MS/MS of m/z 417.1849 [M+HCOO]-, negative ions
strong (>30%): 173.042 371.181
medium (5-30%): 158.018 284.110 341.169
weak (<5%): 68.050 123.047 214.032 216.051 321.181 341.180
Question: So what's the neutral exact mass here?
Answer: 372.1861
Question: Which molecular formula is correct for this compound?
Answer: C18H26F2N2O4
Question: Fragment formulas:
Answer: 371.181 C18H25F2N2O4-; 341.169 C17H23F2N2O3-; 321.181 C17H25N2O4-; 173.042 C8H7F2O2-; 158.018 C7H4F2O2-
Question: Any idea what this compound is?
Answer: 4-(difluoromethoxy)-3-methoxy-N-[3-methyl-2-(morpholin-4-yl)butyl]benzamide
Question: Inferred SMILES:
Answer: COc1cc(C(=O)NCC(C(C)C)N2CCOCC2)ccc1OC(F)F
Question: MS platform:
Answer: Bruker timsTOF Pro 2
Question: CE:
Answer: 40 eV
Question: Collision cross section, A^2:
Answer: 197.6
